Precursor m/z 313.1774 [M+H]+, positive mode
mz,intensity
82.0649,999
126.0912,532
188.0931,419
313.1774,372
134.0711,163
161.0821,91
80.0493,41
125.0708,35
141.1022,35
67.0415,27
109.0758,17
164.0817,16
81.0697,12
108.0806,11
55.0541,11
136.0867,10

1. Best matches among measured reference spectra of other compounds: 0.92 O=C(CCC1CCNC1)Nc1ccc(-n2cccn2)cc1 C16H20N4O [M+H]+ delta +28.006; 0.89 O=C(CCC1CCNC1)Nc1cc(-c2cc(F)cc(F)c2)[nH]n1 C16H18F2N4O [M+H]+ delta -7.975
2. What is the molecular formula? C16H20N6O
3. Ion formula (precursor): C16H21N6O+
4. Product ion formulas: 188.0931 C9H10N5+; 134.0711 C7H8N3+; 125.0708 C6H9N2O+; 82.0649 C5H8N+
5. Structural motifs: secondary amine; pyrrolidine; pyrazole; pyrimidine
6. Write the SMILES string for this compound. Cc1cc(C)n2ncc(-c3noc(CCC4CCNC4)n3)c2n1
7. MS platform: Orbitrap ID-X
8. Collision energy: stepped or merged NCE 20/30/60
